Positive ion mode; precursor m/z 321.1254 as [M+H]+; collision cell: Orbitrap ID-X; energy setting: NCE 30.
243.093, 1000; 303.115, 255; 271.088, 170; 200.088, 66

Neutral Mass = 320.1172
Formula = C16H17FN2O4
Precursor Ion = C16H18FN2O4+
Fragments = 303.115 C16H16FN2O3+; 271.088 C15H12FN2O2+; 243.093 C14H12FN2O+
Neutral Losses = H2O (water) to 303.115
Class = Benzene and substituted derivatives / Halobenzenes
Smiles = COC(=O)C1C(c2cccc(F)c2)c2c([nH][nH]c2=O)CC1(C)O
